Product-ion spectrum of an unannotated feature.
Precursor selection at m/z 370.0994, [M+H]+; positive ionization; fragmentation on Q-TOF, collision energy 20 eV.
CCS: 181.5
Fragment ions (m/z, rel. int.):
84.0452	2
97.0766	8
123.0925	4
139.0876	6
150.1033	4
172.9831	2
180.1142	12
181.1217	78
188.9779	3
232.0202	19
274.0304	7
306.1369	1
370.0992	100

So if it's [M+H]+, the molecule itself is 370.0994 - 1.0073 = 369.0921 Da.
Taking C16H20ClN3O3S from the 129 candidates at 10 ppm (+2.0 ppm error, RDBE 8).
Product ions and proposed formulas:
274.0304 C11H13ClNO3S+, loss of C5H8N2
232.0202 C9H11ClNO2S+, loss of C7H10N2O
150.1033 C8H12N3+, loss of C8H9ClO3S
139.0876 C7H11N2O+, loss of C9H10ClNO2S
123.0925 C7H11N2+, loss of C9H10ClNO3S
97.0766 C5H9N2+, loss of C11H12ClNO3S
Fragment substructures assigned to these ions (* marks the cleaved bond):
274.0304 *C1CN(S(=O)(=O)c2cccc(C)c2Cl)CCO1
123.0925 *CC(*)c1cnn(CC)c1
97.0766 *c1cnn(CC)c1
Confirmed: CCn1cc(C2CN(S(=O)(=O)c3cccc(C)c3Cl)CCO2)cn1 (C16H20ClN3O3S).
